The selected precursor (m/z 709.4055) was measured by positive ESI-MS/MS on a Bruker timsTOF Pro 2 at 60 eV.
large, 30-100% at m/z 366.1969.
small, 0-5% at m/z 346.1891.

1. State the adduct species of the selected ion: [2M+Na]+
2. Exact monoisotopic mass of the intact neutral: 343.2071
3. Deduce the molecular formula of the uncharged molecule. C17H27F2N3O2
4. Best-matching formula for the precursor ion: C34H54F4N6NaO4+
